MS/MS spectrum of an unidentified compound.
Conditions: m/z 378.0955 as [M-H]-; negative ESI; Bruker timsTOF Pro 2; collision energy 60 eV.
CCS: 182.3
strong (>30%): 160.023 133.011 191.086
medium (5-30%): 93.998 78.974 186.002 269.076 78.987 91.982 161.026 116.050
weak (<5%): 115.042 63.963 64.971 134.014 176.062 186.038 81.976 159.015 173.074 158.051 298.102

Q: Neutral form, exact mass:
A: 379.1024
Q: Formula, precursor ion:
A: C17H20N3O3S2-
Q: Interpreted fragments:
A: 269.076 C15H13N2OS-; 186.002 C10H4NOS-; 160.023 C9H6NS-; 93.998 CH4NO2S-; 78.974 HNO2S-
Q: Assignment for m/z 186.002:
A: C10H4NOS-
Q: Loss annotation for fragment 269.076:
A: C2H7NO2S
Q: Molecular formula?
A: C17H21N3O3S2
Q: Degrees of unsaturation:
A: 9
Q: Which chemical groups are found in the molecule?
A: amide; sulfonamide; benzene ring; piperidine; thiazole
Q: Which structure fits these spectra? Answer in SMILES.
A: CS(=O)(=O)NCC1CCCN(C(=O)c2ncsc2-c2ccccc2)C1
